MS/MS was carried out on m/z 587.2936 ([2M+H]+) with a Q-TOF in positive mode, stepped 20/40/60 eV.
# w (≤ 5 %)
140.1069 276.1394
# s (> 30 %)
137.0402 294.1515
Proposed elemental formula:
C16H20FNO3
Present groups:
carboxylic acid; amide; benzene ring; aryl fluoride
Write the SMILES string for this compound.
Cc1ccc(C(=O)N2CCCC(CC(=O)O)CC2)c(F)c1
